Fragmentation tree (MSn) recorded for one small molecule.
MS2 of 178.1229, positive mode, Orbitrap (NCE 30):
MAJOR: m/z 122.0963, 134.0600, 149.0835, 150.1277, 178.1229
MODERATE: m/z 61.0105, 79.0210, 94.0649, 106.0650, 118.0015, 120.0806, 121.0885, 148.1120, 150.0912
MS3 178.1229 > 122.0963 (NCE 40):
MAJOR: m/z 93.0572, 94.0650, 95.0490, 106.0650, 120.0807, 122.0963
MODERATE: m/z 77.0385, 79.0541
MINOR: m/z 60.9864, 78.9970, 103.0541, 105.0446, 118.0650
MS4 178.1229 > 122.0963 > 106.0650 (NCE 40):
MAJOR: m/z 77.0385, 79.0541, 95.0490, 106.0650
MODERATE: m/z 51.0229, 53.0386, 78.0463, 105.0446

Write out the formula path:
C11H16NO+ -(C3H4O)-> C8H12N+ -(CH4)-> C7H8N+
{"adduct": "[M+H]+", "formula": "C11H15NO", "name": "4-(Diethylamino)benzaldehyde", "smiles": "CCN(CC)c1ccc(C=O)cc1"}
